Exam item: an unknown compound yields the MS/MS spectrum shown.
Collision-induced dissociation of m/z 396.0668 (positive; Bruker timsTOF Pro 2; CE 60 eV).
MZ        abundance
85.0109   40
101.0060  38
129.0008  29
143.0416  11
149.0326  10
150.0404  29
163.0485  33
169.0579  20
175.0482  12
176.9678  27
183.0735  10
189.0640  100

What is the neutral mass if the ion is [M+H]+? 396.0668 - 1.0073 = 395.0595 Da.
At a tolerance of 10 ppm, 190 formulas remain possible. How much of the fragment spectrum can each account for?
C15H12F2N5O4P +0.1 ppm, 100%
C14H14ClF4N5S +0.2 ppm, 100%
C11H17F4N3O4S2 -0.3 ppm, 100%
C10H13F4N3O9 +1.9 ppm, 100%
C14H16F3N3O3S2 +2.5 ppm, 100%
Coverage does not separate C14H16F3N3O3S2 from C10H13F4N3O9; the formula is C14H16F3N3O3S2 (+2.5 ppm, RDBE 7).
Assign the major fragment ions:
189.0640 C8H8F3N2+, loss of C6H9NO3S2
176.9678 C5H5O3S2+, loss of C9H12F3N3
175.0482 C7H6F3N2+, loss of C7H11NO3S2
163.0485 C6H6F3N2+, loss of C8H11NO3S2
129.0008 C5H5O2S+, loss of C9H12F3N3OS
101.0060 C4H5OS+, loss of C10H12F3N3O2S
85.0109 C4H5S+, loss of C10H12F3N3O3S
Bond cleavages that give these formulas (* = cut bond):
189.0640 *C1CCc2nc(C(F)(F)F)cn2C1
176.9678 *S(=O)(=O)c1sccc1OC
175.0482 *CCc1nc(C(F)(F)F)cn1C*
101.0060 *Oc1ccsc1*
This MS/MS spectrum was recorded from COc1ccsc1S(=O)(=O)NCC1CCc2nc(C(F)(F)F)cn2C1, which has the formula C14H16F3N3O3S2.
A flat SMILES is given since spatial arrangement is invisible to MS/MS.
